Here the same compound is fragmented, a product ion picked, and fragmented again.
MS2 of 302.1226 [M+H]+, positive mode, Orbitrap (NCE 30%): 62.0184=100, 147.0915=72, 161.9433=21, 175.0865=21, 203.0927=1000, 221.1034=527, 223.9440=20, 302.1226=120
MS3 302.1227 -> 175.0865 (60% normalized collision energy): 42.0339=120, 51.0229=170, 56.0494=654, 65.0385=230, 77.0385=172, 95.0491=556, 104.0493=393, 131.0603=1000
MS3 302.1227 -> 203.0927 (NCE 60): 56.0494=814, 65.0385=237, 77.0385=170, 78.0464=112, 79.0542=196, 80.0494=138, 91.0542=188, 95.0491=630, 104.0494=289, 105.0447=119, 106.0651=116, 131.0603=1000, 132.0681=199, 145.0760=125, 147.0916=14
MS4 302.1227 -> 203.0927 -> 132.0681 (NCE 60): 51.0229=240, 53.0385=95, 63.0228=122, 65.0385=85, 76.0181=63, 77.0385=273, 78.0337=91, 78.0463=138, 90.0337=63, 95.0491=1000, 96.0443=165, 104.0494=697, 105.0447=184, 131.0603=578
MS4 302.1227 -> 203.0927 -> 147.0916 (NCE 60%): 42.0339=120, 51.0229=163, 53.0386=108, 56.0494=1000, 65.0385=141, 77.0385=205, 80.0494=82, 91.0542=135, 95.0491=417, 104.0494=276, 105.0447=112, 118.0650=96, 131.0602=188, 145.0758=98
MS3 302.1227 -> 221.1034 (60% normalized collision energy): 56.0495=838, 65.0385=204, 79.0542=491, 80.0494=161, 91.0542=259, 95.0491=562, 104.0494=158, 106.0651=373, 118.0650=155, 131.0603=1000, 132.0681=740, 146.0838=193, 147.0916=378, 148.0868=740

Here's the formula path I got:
C12H15F3N5O+ -(C2H4F3N)-> C10H11N4O+ -(CN2O)-> C9H11N2+
- MolecularFormula: C12H14F3N5O
- Give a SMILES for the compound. Cc1nn(C)c(C)c1-c1cc(C(=O)NCC(F)(F)F)[nH]n1
